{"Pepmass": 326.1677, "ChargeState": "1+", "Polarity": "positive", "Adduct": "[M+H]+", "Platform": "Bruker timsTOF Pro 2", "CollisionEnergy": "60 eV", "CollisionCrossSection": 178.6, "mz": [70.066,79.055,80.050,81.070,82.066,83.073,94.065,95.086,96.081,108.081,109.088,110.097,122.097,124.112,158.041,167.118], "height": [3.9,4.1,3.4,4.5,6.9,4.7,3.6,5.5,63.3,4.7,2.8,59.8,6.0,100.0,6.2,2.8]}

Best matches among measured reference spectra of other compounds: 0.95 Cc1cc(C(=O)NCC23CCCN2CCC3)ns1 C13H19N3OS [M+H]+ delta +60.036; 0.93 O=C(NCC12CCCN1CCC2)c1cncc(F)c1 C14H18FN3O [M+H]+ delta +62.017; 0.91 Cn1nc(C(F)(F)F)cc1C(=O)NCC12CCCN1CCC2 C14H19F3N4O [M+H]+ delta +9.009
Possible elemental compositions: C11H27N5O2S2 (-0.6 ppm), C16H21F2N3O2 (+0.7 ppm), C13H28ClN3O2S (+4.1 ppm), C14H20F5N3 (+8.3 ppm), C15H29Cl2NO2 (+8.9 ppm); 30 CHNOPSFCl formulas within 10 ppm
Suggest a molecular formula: C16H21F2N3O2
2D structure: O=C(NCC12CCCN1CCC2)c1cc(OCC(F)F)ccn1
